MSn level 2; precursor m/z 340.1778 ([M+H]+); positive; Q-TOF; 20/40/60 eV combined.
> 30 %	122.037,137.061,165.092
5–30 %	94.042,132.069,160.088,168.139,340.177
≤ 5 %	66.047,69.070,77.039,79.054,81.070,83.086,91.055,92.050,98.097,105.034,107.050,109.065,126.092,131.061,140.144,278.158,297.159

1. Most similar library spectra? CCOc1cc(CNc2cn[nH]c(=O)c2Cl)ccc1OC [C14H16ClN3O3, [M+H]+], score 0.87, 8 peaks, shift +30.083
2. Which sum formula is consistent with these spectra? C18H21N5O2
3. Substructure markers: 107.050 = hydroxybenzyl, 77.039 = phenyl
4. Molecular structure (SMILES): CCOc1cc(CNc2cccc(-n3nnnc3C)c2)ccc1OC
